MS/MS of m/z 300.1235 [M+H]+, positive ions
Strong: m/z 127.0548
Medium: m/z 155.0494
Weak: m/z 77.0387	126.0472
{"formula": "C17H17NO4", "diagnostic_ions": "77.0387 = phenyl", "smiles": "O=C(c1ccc2ccccc2c1)N1CCC(O)(C(=O)O)CC1", "instrument": "Bruker timsTOF Pro 2", "collision_energy": "60 eV", "ccs": "171.2"}
